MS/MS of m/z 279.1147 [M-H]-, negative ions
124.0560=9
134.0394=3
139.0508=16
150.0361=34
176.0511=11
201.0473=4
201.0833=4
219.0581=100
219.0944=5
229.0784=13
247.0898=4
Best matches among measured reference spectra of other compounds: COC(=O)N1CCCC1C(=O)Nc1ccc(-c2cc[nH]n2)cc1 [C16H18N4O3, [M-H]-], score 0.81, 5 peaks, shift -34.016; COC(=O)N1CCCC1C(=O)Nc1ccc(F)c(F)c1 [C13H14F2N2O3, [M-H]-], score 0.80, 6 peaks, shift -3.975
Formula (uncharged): C14H17FN2O3
Assign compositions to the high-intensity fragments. 229.0784 C13H10FN2O-; 219.0581 C11H8FN2O2-; 176.0511 C10H7FNO-; 150.0361 C8H5FNO-; 139.0508 C6H7N2O2-
Structural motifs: amide, methoxy, carbamate, benzene ring, pyrrolidine, aryl fluoride
2D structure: COC(=O)N1CCCC1C(=O)Nc1ccc(F)cc1C
Give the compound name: methyl 2-[(4-fluoro-2-methylphenyl)carbamoyl]pyrrolidine-1-carboxylate
MS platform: Bruker timsTOF Pro 2
CE: 40 eV
Collision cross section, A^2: 162.7
